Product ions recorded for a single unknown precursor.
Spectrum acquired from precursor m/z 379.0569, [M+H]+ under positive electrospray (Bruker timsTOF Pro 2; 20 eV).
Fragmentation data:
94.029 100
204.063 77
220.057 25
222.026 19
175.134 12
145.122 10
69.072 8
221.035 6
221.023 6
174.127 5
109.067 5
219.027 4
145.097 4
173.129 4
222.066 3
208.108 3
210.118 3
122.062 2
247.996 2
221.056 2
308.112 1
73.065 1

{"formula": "C17H12F2N2O4S", "smiles": "O=C(O)c1cc(S(=O)(=O)Nc2ccc(F)cc2-c2ccc(F)cc2)c[nH]1"}
